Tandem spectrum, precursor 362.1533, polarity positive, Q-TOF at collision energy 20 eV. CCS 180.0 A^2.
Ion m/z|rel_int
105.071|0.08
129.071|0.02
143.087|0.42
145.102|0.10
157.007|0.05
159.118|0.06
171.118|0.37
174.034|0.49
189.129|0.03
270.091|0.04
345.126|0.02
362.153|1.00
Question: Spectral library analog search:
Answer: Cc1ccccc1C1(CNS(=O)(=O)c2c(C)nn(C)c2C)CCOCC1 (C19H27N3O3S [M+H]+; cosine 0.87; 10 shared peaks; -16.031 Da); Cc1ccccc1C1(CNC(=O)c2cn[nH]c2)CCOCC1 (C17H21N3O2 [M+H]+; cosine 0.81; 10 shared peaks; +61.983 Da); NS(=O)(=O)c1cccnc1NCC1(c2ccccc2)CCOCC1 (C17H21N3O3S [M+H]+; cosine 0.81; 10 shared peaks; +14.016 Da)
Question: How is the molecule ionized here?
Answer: [M+H]+
Question: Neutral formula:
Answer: C18H23N3O3S
Question: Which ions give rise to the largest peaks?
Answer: 171.118 C13H15+, 145.102 C11H13+, 143.087 C11H11+
Question: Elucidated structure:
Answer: Cc1ccccc1C1(CNc2ncccc2S(N)(=O)=O)CCOCC1
